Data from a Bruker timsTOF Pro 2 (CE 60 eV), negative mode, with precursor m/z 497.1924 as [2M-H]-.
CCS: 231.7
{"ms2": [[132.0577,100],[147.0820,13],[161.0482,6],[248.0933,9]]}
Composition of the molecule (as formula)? C13H15NO4
Assign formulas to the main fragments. 248.0933 C13H14NO4-, 161.0482 C9H7NO2-, 147.0820 C10H11O-, 132.0577 C9H8O-
Give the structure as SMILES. COc1ccc(C2C(C(=O)O)CC(=O)N2C)cc1
